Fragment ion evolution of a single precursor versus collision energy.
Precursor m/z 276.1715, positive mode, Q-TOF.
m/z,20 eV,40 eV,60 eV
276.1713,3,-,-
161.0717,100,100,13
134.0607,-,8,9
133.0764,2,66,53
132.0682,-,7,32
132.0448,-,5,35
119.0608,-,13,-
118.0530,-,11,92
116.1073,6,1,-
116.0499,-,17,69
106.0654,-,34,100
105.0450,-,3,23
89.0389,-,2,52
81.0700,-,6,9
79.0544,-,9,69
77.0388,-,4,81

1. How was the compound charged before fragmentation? [M+H]+
2. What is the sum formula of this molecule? C15H21N3O2
3. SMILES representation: Cc1ccc(-c2n[nH]cc2CNCC2(CCO)CC2)o1
